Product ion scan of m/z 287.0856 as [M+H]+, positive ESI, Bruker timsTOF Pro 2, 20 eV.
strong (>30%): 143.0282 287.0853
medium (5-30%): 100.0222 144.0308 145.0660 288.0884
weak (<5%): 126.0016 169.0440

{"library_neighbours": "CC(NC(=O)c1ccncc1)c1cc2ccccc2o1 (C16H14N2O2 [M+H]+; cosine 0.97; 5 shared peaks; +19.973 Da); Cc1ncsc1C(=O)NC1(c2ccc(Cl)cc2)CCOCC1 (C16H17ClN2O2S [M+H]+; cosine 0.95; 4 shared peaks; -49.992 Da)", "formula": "C15H14N2O2S", "smiles": "Cc1ncsc1C(=O)NC(C)c1cc2ccccc2o1", "name": "N-[(1S)-1-(1-benzofuran-2-yl)ethyl]-4-methyl-1,3-thiazole-5-carboxamide"}
